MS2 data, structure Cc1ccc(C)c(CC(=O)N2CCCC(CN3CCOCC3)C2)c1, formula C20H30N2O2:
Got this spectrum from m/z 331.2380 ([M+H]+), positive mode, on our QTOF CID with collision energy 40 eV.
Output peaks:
91.055 3
98.097 90
100.076 44
119.086 100
160.112 2
185.165 27
244.170 7
331.238 17
CCS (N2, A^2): 174.4
